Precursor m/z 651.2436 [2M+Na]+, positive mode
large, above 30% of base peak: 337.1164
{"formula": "C17H18N2O4", "precursor_ion": "C34H36N4NaO8+", "instrument": "Bruker timsTOF Pro 2", "collision_energy": "stepped 20/40/60 eV", "ccs": "250.1"}
